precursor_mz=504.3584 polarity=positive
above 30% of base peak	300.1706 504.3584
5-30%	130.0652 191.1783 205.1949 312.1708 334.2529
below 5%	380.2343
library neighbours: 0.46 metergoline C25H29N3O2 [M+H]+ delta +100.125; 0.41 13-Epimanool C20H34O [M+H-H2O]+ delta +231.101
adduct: [M+H]+
formula: C32H45N3O2
class: Indoles and derivatives / Pyrroloindoles
groups: lactam; aniline nitrogen; benzene ring; piperidine; piperazine; pyrrolidine
smiles: CC(C)CC1NC(=O)C2CC34CC5C6(C)CCCC(C)(C)C6CCC5(C)N(c5ccccc53)C4N2C1=O
instrument: Orbitrap ID-X
collision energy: NCE 20%
